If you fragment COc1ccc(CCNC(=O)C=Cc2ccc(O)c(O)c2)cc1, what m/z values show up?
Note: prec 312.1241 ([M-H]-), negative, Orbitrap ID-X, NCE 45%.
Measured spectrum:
DOMINANT (> 30 %):
135.0443 [C8H7O2-] 148.0521 [C9H8O2-] 178.0500 [C9H8NO3-]
INTERMEDIATE (5–30 %):
312.1229 [C18H18NO4-] 190.0499 [C10H8NO3-]
MINOR (≤ 5 %):
176.0343 [C9H6NO3-] 270.1122 [C16H16NO3-] 297.0995 [C17H15NO4-] 149.0473 [C8H7NO2-]
